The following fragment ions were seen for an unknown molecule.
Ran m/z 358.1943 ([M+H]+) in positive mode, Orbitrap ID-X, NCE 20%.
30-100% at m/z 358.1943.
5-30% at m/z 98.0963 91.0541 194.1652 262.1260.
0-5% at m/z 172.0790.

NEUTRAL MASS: 357.1875
FRAGMENTS: 262.1260 C15H20NOS+, 194.1652 C11H20N3+, 98.0963 C6H12N+, 91.0541 C7H7+
DIAGNOSTIC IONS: 91.0541 = benzyl/tropylium
FORMULA: C20H27N3OS
RDBE: 9
GROUPS: amide; thioether; benzene ring; piperidine; pyrazole
SMILES: Cc1cc(C)n(CC2CCN(C(=O)CSCc3ccccc3)CC2)n1
